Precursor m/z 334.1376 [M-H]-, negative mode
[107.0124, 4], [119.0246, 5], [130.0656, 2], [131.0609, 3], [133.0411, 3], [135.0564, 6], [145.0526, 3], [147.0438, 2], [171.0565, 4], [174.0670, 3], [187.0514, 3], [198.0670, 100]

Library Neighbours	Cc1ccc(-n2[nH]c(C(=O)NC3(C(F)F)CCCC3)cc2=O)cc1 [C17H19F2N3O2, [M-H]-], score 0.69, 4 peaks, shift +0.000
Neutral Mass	335.1445
Candidate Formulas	C17H19F2N3O2 (+1.0 ppm), C19H23ClFNO (-1.0 ppm), C12H19F6N3O (+4.9 ppm), C10H16F3N9O (+5.6 ppm); 46 CHNOPSFCl formulas within 10 ppm
Formula	C17H19F2N3O2
Smiles	Cc1ccc(-n2[nH]c(C(=O)N3CCCCC3C(F)F)cc2=O)cc1
Name	5-[2-(difluoromethyl)piperidine-1-carbonyl]-2-(4-methylphenyl)-2,3-dihydro-1H-pyrazol-3-one
Instrument	Bruker timsTOF Pro 2
Collision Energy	60 eV
Ccs	180.4
